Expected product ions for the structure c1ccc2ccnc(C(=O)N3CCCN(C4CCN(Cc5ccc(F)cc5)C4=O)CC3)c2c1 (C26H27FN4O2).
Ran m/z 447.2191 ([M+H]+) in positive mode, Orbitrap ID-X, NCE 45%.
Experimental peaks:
84.0806 (37)(C5H10N+) 109.0447 (40)(C7H6F+) 130.0651 (12)(C9H8N+) 146.0599 (42)(C9H8NO+) 156.0806 (15)(C11H10N+) 174.0551 (22) 185.0710 (83)(C11H9N2O+) 199.0866 (22)(C12H11N2O+) 213.1023 (100)(C13H13N2O+) 221.1085 (18)(C12H14FN2O+) 221.1451 (12)(C13H18FN2+) 239.1180 (44)(C15H15N2O+) 247.1243 (13)(C14H16FN2O+) 249.1401 (48)(C14H18FN2O+) 282.1607 (66) 447.2189 (50)(C26H28FN4O2+)
